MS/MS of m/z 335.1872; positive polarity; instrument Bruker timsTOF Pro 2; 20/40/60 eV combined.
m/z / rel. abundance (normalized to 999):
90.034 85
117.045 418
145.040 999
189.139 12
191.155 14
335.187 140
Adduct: [M+H]+
Formula: C20H22N4O
Name: 5-[4-(2,3-dimethylphenyl)piperazine-1-carbonyl]-1H-1,3-benzodiazole
Smiles: Cc1cccc(N2CCN(C(=O)c3ccc4[nH]cnc4c3)CC2)c1C
